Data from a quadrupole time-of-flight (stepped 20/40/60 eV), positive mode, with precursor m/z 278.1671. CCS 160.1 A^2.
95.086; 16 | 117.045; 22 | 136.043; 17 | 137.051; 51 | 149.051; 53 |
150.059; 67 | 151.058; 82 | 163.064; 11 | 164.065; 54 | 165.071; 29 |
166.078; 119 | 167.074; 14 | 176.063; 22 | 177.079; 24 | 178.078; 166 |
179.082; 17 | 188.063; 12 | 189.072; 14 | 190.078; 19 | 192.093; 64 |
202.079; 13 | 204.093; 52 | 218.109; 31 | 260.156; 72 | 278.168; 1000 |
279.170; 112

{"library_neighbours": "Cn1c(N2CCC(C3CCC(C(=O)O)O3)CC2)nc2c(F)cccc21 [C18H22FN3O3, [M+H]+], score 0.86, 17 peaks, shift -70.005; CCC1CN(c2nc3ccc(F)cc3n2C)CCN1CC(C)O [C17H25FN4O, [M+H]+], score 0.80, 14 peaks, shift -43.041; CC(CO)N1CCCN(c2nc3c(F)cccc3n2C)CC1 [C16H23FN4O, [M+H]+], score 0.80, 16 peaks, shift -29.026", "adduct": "[M+H]+", "formula": "C15H20FN3O", "smiles": "n1c(N2CCCCC(CO)C2)n(C)c2cccc(F)c12", "name": "[1-(4-fluoro-1-methyl-1H-1,3-benzodiazol-2-yl)azepan-3-yl]methanol"}
